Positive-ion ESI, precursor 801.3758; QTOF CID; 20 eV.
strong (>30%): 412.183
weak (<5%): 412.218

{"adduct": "[2M+Na]+", "formula": "C18H26F3N3O3", "precursor_ion": "C36H52F6N6NaO6+"}
